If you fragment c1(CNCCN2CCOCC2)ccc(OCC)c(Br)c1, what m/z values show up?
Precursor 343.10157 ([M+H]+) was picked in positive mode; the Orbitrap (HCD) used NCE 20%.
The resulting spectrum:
114.09122 81 C6H12NO+
184.95980 107 C7H6BrO+
212.99109 999 C9H10BrO+
343.10161 124 C15H24BrN2O2+
